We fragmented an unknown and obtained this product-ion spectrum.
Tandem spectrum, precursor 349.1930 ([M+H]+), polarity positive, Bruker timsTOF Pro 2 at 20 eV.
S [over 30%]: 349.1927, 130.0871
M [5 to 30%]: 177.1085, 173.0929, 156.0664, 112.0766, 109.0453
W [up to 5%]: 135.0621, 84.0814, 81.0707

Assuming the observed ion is [M+H]+, M is 349.1930 - 1.0073 = 348.1857 Da.
Candidates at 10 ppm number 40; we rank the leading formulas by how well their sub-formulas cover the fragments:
C19H25FN2O3 +2.3 ppm, 100%
C13H26FN6O2P +5.3 ppm, 100%
C12H22F2N8O2 +6.7 ppm, 95%
C16H26F2N2O4 -1.0 ppm, 88%
Parsimony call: C19H25FN2O3 (+2.3 ppm, RDBE 8) beats C13H26FN6O2P, which covers the fragments equally but needs more heteroatom kinds.
Main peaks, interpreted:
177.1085 C12H14F+, loss of C7H12N2O3
173.0929 C7H13N2O3+, loss of C12H13F
156.0664 C7H10NO3+, loss of C12H16FN
130.0871 C6H12NO2+, loss of C13H14FNO
112.0766 C6H10NO+, loss of C13H16FNO2
109.0453 C7H6F+, loss of C12H20N2O3; fluorobenzyl
Interpreted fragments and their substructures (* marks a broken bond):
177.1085 *C(c1cccc(F)c1)C1CCCC1
173.0929 *NC(=O)N1CCC(C(=O)O)CC1
156.0664 *C(=O)N1CCC(C(=O)O)CC1
130.0871 *N1CCC(C(=O)O)CC1
It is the C19H25FN2O3 compound drawn as c1ccc(F)cc1C(NC(=O)N1CCC(C(=O)O)CC1)C1CCCC1.
